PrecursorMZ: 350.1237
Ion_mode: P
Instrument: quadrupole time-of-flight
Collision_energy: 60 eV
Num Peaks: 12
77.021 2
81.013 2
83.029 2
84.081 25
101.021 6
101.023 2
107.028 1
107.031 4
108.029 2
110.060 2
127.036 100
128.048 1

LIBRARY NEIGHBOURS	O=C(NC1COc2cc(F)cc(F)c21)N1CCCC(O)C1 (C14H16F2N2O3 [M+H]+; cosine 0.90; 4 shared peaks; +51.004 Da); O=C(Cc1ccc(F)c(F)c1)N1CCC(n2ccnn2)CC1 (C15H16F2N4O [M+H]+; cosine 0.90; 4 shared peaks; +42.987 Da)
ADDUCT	[M+H]+
CANDIDATE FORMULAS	C15H21F2NO4S (+1.4 ppm), C13H23F4NOS2 (+2.0 ppm), C12H23Cl2F2N3O2 (+8.3 ppm), C11H23ClF2N3O3P (+8.8 ppm); 76 CHNOPSFCl formulas within 10 ppm
FORMULA	C15H21F2NO4S
FRAGMENTS	127.036 C7H5F2+; 84.081 C5H10N+
GROUPS	methoxy, sulfonamide, benzene ring, morpholine, aryl fluoride
NAME	4-[(2,6-difluorophenyl)methanesulfonyl]-6-(methoxymethyl)-2,2-dimethylmorpholine
SMILES	COCC1CN(S(=O)(=O)Cc2c(F)cccc2F)CC(C)(C)O1
